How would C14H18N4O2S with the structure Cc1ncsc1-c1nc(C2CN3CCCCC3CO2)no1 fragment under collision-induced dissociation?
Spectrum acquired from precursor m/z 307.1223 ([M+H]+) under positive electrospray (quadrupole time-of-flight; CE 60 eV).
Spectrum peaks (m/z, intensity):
m/z (Th)	Abundance	assignment
110.0968	100	C7H12N+
82.0659	26	C5H8N+
126.0010	22
98.0062	14	C4H4NS+
112.1128	10	C7H14N+
70.9956	10
140.1074	8	C8H14NO+
81.0704	5	C6H9+
96.0806	3	C6H10N+
165.1020	3
79.0549	3	C6H7+
108.0806	3	C7H10N+
80.0501	2	C5H6N+
94.0659	2	C6H8N+
84.0813	2	C5H10N+
70.0653	2	C4H8N+
